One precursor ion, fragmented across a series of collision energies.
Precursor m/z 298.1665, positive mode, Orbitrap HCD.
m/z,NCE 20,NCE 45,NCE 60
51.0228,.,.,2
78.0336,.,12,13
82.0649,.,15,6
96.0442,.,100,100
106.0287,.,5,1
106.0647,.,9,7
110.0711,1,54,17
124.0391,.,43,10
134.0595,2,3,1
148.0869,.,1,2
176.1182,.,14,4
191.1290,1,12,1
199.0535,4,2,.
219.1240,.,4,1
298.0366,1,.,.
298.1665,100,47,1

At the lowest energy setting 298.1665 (C16H20N5O+) is the base peak; at the highest, 96.0442 (C5H6NO+) is.
1. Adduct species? [M+H]+
2. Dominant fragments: 191.1290 C10H15N4+; 176.1182 C10H14N3+; 110.0711 C5H8N3+; 96.0442 C5H6NO+; 82.0649 C5H8N+; 78.0336 C5H4N+
3. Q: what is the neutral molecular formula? C16H19N5O
4. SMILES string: c1(C2CCN(C(=O)c3ccccn3)CC2)nnc2n1CCC2
